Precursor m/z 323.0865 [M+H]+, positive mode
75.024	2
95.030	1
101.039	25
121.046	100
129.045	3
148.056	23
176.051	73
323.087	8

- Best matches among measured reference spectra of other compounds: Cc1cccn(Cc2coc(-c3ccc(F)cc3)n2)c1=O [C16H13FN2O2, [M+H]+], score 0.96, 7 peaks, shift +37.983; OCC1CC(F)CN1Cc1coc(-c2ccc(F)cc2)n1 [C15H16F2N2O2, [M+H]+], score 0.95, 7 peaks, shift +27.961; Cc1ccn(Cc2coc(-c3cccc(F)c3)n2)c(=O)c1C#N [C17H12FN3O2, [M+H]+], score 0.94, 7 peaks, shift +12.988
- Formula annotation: C15H15FN2O3S
- MS2 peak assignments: 176.051 C10H7FNO+, 148.056 C9H7FN+
- Which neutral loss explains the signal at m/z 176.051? C5H9NO2S
- Assigned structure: C#CCN(Cc1coc(-c2ccc(F)cc2)n1)S(=O)(=O)CC
- MS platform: Bruker timsTOF Pro 2
- CE: stepped 20/40/60 eV
- CCS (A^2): 167.7
